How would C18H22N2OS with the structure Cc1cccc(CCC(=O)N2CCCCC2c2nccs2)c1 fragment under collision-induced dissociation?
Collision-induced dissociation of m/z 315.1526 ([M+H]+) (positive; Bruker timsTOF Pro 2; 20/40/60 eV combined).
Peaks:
{84.0812 [100], 86.0062 [37], 91.0550 [6], 105.0707 [15], 119.0865 [21], 152.0532 [4], 169.0803 [60], 315.1533 [20]}
CCS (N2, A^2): 167.9
